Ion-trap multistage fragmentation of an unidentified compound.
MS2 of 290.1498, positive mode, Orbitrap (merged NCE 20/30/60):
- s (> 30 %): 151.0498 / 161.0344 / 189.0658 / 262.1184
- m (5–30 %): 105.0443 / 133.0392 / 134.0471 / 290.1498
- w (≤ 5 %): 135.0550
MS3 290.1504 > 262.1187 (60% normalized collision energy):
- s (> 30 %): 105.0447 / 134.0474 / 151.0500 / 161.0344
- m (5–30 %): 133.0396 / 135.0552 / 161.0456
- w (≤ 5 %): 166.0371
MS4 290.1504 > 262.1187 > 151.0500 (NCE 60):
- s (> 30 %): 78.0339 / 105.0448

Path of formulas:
C15H20N3O3+ -(C2H4)-> C13H16N3O3+
Question: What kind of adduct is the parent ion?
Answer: [M+H]+
Question: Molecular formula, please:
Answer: C15H19N3O3
Question: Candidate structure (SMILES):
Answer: CCOc1nc2ccc(C(=O)NCC3CCCO3)cc2[nH]1
